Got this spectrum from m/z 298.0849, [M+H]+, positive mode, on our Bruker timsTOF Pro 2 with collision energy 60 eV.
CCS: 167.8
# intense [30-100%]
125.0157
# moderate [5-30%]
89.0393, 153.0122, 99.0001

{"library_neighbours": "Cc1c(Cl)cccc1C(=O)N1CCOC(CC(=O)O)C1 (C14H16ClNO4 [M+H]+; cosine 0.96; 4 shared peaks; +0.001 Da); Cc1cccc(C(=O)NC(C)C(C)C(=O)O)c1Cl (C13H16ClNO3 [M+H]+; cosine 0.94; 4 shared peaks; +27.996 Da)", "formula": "C14H16ClNO4", "precursor_ion": "C14H17ClNO4+", "fragments": "125.0157 C7H6Cl+, 89.0393 C7H5+", "diagnostic_ions": "125.0157 = chlorobenzyl", "name": "1-(3-chloro-4-methylbenzoyl)-4-hydroxypiperidine-4-carboxylic acid", "smiles": "Cc1ccc(C(=O)N2CCC(O)(C(=O)O)CC2)cc1Cl"}
